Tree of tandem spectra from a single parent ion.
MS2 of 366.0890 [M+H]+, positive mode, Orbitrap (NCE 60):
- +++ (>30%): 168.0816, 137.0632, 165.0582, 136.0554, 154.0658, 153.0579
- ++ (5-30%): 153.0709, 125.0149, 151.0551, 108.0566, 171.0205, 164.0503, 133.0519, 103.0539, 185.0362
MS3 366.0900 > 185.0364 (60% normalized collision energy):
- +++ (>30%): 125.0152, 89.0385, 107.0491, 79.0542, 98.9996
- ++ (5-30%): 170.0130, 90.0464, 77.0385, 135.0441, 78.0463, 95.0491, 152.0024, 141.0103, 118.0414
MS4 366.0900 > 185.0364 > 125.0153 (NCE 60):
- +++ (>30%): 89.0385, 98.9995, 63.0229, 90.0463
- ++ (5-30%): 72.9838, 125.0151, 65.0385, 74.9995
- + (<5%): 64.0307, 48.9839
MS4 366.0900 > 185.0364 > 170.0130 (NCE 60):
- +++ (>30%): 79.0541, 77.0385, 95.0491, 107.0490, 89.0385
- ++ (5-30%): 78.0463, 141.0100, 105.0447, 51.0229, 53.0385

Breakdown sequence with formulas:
C18H18ClFNO4+ -(C9H8FNO2)-> C9H10ClO2+ -(C2H4O2)-> C7H6Cl+
C18H18ClFNO4+ -(C9H8FNO2)-> C9H10ClO2+ -(CH3)-> C8H7ClO2+
Formula	C18H17ClFNO4
Smiles	COc1ccc(N2Cc3cc(Cl)cc(OC)c3OC(C)C2=O)cc1F
